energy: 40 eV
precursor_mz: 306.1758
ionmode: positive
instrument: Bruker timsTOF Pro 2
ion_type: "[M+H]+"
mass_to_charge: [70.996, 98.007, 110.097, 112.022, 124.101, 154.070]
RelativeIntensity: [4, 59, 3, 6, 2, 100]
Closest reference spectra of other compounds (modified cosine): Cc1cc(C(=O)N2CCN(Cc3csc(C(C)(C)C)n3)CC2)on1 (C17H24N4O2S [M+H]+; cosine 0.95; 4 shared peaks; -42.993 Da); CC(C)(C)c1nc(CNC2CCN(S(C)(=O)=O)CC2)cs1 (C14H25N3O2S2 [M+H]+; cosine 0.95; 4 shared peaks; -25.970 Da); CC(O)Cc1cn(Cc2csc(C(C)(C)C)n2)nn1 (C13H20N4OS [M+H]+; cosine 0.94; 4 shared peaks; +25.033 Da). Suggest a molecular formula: C15H23N5S. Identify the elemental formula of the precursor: C15H24N5S+. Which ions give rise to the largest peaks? 154.070 C8H12NS+, 98.007 C4H4NS+. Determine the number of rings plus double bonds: 7. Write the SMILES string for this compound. CC(C)(C)c1nc(Cn2cc(C3CCNCC3)nn2)cs1. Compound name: 4-{1-[(2-tert-butyl-1,3-thiazol-4-yl)methyl]-1H-1,2,3-triazol-4-yl}piperidine.
